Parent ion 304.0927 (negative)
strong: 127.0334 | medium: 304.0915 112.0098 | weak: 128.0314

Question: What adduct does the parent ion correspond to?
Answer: [M-H]-
Question: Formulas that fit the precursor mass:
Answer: C15H16FN3OS (+0.5 ppm), C14H18ClF2NO2 (+1.8 ppm), C10H11F4N7 (-4.0 ppm); 46 CHNOPSFCl formulas within 10 ppm
Question: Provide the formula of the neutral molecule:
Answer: C15H16FN3OS
Question: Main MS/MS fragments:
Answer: 127.0334 C5H7N2S-, 112.0098 C4H4N2S-
Question: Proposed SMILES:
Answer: Cc1nc(NC(=O)NC2CCc3cc(F)ccc32)sc1C
Question: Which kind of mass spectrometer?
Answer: Bruker timsTOF Pro 2
Question: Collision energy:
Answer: 20/40/60 eV combined
Question: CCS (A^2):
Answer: 200.1
